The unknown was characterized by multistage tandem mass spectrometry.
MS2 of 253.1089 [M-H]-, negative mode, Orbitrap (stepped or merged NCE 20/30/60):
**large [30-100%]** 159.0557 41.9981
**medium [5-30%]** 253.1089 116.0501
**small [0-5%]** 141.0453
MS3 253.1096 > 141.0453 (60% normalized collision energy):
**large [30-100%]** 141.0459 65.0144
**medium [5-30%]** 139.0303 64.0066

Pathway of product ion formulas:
C14H13N4O- -(C5H8N2O)-> C9H5N2-
Q: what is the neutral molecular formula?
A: C14H14N4O
Q: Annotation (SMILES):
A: c1(C)cc(CNC(=O)c2cc3ccccc3[nH]2)n[nH]1
